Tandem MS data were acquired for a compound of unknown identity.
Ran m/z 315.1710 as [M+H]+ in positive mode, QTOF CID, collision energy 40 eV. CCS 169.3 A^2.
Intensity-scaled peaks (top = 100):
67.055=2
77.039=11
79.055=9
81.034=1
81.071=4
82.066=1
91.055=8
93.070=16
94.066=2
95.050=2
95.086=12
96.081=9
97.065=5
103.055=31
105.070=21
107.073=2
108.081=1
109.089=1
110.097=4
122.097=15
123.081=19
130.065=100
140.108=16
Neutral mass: 314.1630
Formula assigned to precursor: C18H23N2O3+
Fragment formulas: 130.065 C9H8N+; 105.070 C8H9+; 103.055 C8H7+
State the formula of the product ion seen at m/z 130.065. C9H8N+
What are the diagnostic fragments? 91.055 = benzyl/tropylium; 77.039 = phenyl
What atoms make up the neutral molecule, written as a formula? C18H22N2O3
Rings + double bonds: 9
Give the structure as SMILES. N#CCc1ccccc1CC(=O)NC1CC(O)C12CCOCC2
